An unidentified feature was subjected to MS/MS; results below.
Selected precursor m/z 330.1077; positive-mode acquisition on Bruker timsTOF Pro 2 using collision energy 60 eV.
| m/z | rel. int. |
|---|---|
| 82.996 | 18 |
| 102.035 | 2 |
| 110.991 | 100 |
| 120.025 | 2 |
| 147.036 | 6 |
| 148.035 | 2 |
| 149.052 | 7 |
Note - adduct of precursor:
[M+H]+
What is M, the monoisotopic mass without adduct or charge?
329.0998
PRECURSOR_FORMULA:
C17H17FN3OS+
Formula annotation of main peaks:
149.052 C8H6FN2+, 147.036 C8H4FN2+, 110.991 C5H3OS+
Fragment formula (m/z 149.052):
C8H6FN2+
The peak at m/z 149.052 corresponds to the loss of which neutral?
C9H11NOS
Neutral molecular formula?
C17H16FN3OS
Anyone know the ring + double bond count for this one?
11
Detected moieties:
amide; aniline nitrogen; nitrile; benzene ring; piperidine; thiophene; aryl fluoride
Candidate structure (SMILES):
N#Cc1ccc(N2CCC(NC(=O)c3ccsc3)CC2)c(F)c1
